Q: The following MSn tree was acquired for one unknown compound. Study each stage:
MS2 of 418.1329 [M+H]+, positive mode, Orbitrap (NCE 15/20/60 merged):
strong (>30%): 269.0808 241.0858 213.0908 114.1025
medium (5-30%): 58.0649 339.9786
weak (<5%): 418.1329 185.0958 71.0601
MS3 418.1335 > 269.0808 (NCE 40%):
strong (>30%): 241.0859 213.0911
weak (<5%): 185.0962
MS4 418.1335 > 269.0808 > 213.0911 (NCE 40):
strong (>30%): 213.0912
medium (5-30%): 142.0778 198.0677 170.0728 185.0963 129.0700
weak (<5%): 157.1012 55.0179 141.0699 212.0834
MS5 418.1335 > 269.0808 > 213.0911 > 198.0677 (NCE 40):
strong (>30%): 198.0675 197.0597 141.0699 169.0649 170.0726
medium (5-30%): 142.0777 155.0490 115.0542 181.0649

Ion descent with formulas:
C21H24NO6S+ -(C5H11NO2S)-> C16H13O4+ -(C2O2)-> C14H13O2+ -(CH3)-> C13H10O2+
What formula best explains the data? C21H23NO6S
Name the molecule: N-(3-methyl-1,1-dioxidotetrahydro-3-thienyl)-2-(3,4,9-trimethyl-7-oxo-7H-furo[2,3-f]chromen-8-yl)acetamide
Molecular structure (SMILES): Cc1coc2c1c(C)cc1oc(=O)c(CC(=O)NC3(C)CCS(=O)(=O)C3)c(C)c12
